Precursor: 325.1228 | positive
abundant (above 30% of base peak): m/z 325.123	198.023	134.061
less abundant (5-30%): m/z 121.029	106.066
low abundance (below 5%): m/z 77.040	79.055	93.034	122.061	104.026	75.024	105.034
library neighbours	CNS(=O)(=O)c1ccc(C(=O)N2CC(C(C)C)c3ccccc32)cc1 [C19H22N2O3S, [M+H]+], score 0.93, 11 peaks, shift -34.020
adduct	[M+H]+
candidate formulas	C11H19F2N4O3P (-2.3 ppm), C15H20N2O4S (+3.5 ppm), C14H23Cl2FN2O (-5.0 ppm); 61 CHNOPSFCl formulas within 10 ppm
formula	C15H20N2O4S
precursor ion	C15H21N2O4S+
fragments	198.023 C8H8NO3S+; 134.061 C8H8NO+; 121.029 C7H5O2+; 106.066 C7H8N+; 77.040 C6H5+
smiles	CNS(=O)(=O)c1ccc(C(=O)N2CCC3(CCOC3)C2)cc1
instrument	Bruker timsTOF Pro 2
collision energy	stepped 20/40/60 eV
ccs	182.3
